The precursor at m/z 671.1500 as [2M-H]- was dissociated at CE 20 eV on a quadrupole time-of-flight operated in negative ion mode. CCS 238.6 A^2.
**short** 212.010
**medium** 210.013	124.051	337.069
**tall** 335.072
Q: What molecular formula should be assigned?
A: C15H14ClFN4O2
Q: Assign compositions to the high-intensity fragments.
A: 335.072 C15H13ClFN4O2-; 210.013 C10H6ClFNO-; 124.051 C5H6N3O-
Q: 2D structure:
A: O=C(Cc1ccn[nH]1)NC1CC(=O)N(c2ccc(Cl)c(F)c2)C1
